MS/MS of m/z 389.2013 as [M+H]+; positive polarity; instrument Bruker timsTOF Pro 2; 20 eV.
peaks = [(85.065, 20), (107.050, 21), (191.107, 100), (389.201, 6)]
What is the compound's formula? C20H28N4O2S
Formula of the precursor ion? C20H29N4O2S+
Which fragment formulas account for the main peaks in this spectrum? 191.107 C12H15O2+; 107.050 C7H7O+; 85.065 C5H9O+
Assigned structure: CCc1nsc(N2CCN(Cc3ccc(OCC4CCCO4)cc3)CC2)n1
